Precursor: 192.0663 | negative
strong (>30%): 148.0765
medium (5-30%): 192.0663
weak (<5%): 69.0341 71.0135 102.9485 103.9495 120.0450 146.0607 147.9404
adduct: [M-H]-
formula: C10H11NO3
fragments: 148.0765 C9H10NO-; 69.0341 C4H5O-
groups: carboxylic acid, alcohol, pyridine
smiles: O=C(O)C1CC(O)(c2cccnc2)C1
instrument: Orbitrap ID-X
collision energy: NCE 15%
